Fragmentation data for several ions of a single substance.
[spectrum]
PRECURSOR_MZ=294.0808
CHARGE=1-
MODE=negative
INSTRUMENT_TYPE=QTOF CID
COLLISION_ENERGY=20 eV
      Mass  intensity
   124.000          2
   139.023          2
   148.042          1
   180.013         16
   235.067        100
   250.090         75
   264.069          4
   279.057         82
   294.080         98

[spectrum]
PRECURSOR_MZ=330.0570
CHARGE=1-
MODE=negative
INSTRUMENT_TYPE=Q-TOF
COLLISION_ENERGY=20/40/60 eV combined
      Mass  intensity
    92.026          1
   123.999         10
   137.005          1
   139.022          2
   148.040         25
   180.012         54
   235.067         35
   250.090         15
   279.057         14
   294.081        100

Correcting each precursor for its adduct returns 295.0881 from 294.0808 as [M-H]-, 295.0876 from 330.0570 as [M+Cl]-.
So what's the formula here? C14H17NO4S. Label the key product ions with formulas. from the [M+Cl]- precursor, 294.081 C14H16NO4S-; 279.057 C13H13NO4S-; 250.090 C13H16NO2S-; 235.067 C12H13NO2S-; 180.012 C8H6NO2S-. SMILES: CS(=O)c1ccc(C(=O)N2CCC(C)(C(=O)O)C2)cc1.
